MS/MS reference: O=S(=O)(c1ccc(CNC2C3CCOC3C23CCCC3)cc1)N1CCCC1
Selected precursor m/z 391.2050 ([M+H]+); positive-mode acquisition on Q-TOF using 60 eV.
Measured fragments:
67.0545 (13, C5H7+), 77.0387 (23, C6H5+), 79.0544 (50, C6H7+), 81.0701 (30, C6H9+), 83.0493 (54, C5H7O+), 91.0548 (36, C7H7+), 93.0702 (20, C7H9+), 95.0860 (18, C7H11+), 103.0546 (4, C8H7+), 105.0706 (30, C8H9+), 106.0695 (4), 107.0861 (5, C8H11+), 109.0656 (10, C7H9O+), 118.0657 (18, C8H8N+), 131.0862 (5, C10H11+), 160.1126 (100, C11H14N+)
